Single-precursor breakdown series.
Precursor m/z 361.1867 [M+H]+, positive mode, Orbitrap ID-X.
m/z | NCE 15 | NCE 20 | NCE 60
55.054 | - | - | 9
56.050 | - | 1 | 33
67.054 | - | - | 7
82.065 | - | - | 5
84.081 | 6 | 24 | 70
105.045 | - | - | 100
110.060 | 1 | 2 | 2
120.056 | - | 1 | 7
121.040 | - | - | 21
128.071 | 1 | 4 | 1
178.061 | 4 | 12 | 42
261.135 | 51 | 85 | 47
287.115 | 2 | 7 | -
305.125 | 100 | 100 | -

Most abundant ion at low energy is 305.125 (C14H17N4O4+); at high energy it is 105.045 (C6H5N2+).
{"fragments": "305.125 C14H17N4O4+; 261.135 C13H17N4O2+; 178.061 C8H8N3O2+; 121.040 C6H5N2O+; 105.045 C6H5N2+; 84.081 C5H10N+; 56.050 C3H6N+", "formula": "C18H24N4O4", "class": "Piperidinecarboxylic acids and derivatives", "smiles": "CC(C)(C)OC(=O)N1CCC(OCc2nc(-c3ccncc3)no2)CC1"}
